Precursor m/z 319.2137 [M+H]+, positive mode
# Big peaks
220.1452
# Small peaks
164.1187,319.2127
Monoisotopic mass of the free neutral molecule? 318.2056
What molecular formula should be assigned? C17H26N4O2
Top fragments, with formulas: 220.1452 C12H18N3O+
Neutral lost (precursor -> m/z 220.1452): C5H9NO
Inferred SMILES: CCc1cc(N2CCCC(O)(C(=O)N3CCCC3)C2)nc(C)n1
Instrument: Bruker timsTOF Pro 2
CE: 40 eV
Collision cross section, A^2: 180.1
